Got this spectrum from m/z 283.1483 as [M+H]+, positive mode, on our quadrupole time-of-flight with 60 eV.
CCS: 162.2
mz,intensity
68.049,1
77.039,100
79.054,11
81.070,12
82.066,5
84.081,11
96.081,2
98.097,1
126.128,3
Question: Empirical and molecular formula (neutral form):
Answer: C14H22N2O2S
Question: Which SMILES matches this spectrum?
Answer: CN(C)C1CCCCC1NS(=O)(=O)c1ccccc1
